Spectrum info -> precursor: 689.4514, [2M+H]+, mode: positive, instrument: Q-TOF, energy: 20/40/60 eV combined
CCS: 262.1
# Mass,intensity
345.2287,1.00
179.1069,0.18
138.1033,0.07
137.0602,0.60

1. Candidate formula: C19H28N4O2
2. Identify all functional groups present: methoxy, secondary amine, benzene ring
3. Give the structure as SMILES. COc1cc(CNCc2nnc3n2CCCCC3)ccc1OC(C)C
